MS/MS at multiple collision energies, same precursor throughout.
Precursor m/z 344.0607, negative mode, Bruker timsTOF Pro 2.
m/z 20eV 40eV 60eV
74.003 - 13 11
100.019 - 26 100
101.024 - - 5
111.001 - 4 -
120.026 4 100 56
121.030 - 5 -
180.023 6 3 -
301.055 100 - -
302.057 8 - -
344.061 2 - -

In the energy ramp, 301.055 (C16H11ClFN2O-) starts as the base peak and 100.019 (C7H2N-) ends as it.
adduct	[M-H]-
formula	C17H13ClFN3O2
smiles	C(C)(NC(=O)c1ccc(F)c(C#N)c1)(C(N)=O)c1cccc(Cl)c1
